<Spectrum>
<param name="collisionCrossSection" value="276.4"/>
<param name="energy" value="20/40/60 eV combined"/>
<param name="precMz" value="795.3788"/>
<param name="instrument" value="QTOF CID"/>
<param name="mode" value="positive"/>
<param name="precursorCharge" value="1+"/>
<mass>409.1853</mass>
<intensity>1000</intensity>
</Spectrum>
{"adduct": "[2M+Na]+", "formula": "C20H26N4O4"}
